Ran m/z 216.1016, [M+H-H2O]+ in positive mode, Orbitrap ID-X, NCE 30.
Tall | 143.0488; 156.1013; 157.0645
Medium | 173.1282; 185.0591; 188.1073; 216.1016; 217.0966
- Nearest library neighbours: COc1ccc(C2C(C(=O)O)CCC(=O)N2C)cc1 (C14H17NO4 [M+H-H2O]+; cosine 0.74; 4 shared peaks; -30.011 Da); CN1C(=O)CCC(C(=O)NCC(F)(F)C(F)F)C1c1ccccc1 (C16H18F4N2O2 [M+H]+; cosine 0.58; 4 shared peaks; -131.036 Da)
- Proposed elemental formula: C13H15NO3
- Give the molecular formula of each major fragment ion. 188.1073 C12H14NO+; 185.0591 C12H9O2+; 157.0645 C11H9O+; 143.0488 C10H7O+
- Structural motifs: carboxylic acid, lactam, benzene ring
- Molecular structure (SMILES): CN1C(=O)CCC(C(=O)O)C1c1ccccc1
